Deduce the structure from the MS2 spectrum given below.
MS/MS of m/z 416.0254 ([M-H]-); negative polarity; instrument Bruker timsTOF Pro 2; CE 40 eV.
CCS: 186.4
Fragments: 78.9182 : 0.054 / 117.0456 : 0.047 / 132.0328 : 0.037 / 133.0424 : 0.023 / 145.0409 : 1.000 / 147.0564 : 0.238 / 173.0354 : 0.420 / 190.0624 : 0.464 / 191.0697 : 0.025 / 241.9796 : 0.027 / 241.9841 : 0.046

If [M-H]- is correct, the neutral compound is 416.0254 + 1.0073 = 417.0327 Da.
Allowing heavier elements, C18H16BrN3O4 fits at +0.6 ppm (RDBE 12).
Annotated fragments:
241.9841 C9H9BrNO2-, loss of C9H6N2O2
190.0624 C9H8N3O2-, loss of C9H7BrO2
173.0354 C9H5N2O2-, loss of C9H10BrNO2
147.0564 C8H7N2O-, loss of C10H8BrNO3
145.0409 C8H5N2O-, loss of C10H10BrNO3
117.0456 C7H5N2-, loss of C11H10BrNO4
78.9182 Br-, loss of C18H15N3O4; bromide
Fragments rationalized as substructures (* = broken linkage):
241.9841 *NC(CC(=O)O)c1ccc(Br)cc1
190.0624 *NC(=O)Cn1c(=O)[nH]c2ccccc21
173.0354 *C(=O)Cn1c(=O)[nH]c2ccccc21
147.0564 *Cn1c(=O)[nH]c2ccccc21
Formula C18H16BrN3O4 - structure O=C(O)CC(NC(=O)Cn1c(=O)[nH]c2ccccc21)c1ccc(Br)cc1.
